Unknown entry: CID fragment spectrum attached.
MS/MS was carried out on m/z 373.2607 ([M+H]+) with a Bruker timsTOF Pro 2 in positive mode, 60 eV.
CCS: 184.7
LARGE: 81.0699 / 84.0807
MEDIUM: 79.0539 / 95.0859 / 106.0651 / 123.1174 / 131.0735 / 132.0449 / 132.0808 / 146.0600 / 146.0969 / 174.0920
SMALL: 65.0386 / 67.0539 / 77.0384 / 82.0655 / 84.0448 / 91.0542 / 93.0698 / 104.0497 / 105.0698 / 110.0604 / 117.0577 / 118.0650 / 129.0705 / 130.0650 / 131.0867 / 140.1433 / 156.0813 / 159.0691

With [M+H]+ as the ion type, we get M = 373.2607 - 1.0073 = 372.2534.
Filtering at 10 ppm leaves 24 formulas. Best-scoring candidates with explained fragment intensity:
C21H32N4O2 +2.4 ppm, 97%
C16H33ClN8 +4.7 ppm, 78%
C14H29FN10O +6.6 ppm, 79%
C26H32N2 -8.4 ppm, 77%
C17H28N10 +9.6 ppm, 77%
Best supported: C21H32N4O2, mass error +2.4 ppm, RDBE 8.
Explained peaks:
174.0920 C11H12NO+, loss of C10H21N3O
146.0969 C10H12N+, loss of C11H21N3O2
146.0600 C9H8NO+, loss of C12H25N3O
132.0449 C8H6NO+, loss of C13H27N3O
131.0735 C9H9N+, loss of C12H24N3O2
123.1174 C9H15+, loss of C12H18N4O2
106.0651 C7H8N+, loss of C14H25N3O2
84.0807 C5H10N+, loss of C16H23N3O2; tetrahydropyridinium (piperidine type)
81.0699 C6H9+, loss of C15H24N4O2
Each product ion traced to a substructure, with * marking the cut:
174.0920 *Cc1cccc(NC(=O)C2CC2)c1
Structure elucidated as CC1(C)CC(NC(=O)NCc2cccc(NC(=O)C3CC3)c2)CC(C)(C)N1; its formula is C21H32N4O2.
